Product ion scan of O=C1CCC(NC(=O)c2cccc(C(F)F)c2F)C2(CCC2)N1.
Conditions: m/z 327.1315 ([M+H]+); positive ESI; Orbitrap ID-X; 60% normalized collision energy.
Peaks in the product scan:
55.0176;21%
67.0539;7%
79.0539;4%
82.0648;15%
84.0804;5%
91.0539;4%
93.0696;8%
94.0648;8%
95.0488;4%
95.0852;6%
96.0805;5%
110.0597;4%
110.0961;5%
138.0911;4%
145.0258;24%
173.0209;100%
